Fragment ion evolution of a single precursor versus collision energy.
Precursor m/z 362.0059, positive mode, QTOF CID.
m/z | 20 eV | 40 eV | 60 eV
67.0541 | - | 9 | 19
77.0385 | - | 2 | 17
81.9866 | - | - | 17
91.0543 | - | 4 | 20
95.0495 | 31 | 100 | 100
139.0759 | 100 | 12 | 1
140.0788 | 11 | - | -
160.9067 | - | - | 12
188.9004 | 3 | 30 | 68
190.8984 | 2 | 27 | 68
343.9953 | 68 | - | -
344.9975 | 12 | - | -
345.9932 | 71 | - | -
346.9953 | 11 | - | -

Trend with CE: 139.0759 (C8H11O2+) dominant early, 95.0495 (C6H7O+) dominant late.
- Which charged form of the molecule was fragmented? [M+H]+
- Major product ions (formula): 343.9953 C13H15BrNO3S+; 188.9004 C5H2BrOS+; 160.9067 C4H2BrS+; 139.0759 C8H11O2+; 95.0495 C6H7O+; 91.0543 C7H7+; 81.9866 C4H2S+; 77.0385 C6H5+
- What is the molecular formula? C13H16BrNO4S
- Please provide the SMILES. O=C(NCC(C(=O)O)C1CCOCC1)c1cc(Br)cs1
